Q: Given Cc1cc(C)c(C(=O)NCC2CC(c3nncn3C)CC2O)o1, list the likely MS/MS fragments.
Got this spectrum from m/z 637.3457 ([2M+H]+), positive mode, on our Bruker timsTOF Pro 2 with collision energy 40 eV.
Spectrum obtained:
{319.1766 / 100 [C16H23N4O3+] | 301.1669 / 30 [C16H21N4O2+] | 162.1031 / 19 [C9H12N3+] | 123.0435 / 7 [C7H7O2+]}
CCS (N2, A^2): 241.6
